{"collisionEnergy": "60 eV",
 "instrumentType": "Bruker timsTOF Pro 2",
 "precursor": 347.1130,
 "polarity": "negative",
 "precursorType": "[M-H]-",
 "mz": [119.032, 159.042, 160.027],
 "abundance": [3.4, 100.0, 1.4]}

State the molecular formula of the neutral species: C17H15F3N4O
Main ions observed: 159.042 C8H6F3-
Compound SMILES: O=C(Cc1cccc(C(F)(F)F)c1)NCCc1nnc2ccccn12
Identified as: N-(2-{[1,2,4]triazolo[4,3-a]pyridin-3-yl}ethyl)-2-[3-(trifluoromethyl)phenyl]acetamide
